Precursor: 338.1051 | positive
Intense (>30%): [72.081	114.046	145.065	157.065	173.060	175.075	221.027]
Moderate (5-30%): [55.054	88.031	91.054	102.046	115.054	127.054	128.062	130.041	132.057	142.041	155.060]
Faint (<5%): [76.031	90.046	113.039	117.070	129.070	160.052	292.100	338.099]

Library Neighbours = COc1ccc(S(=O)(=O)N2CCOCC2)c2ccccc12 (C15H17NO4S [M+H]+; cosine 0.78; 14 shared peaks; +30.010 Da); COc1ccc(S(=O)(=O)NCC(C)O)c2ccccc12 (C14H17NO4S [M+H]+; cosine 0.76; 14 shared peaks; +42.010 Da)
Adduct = [M+H]+
Formula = C16H19NO5S
Diagnostic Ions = 72.081 = valine immonium
Smiles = COc1ccc(S(=O)(=O)NC(C(=O)O)C(C)C)c2ccccc12
Instrument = Orbitrap ID-X, MSn scans merged into one pseudo-MS2
Collision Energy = merged NCE 15/20/40/60
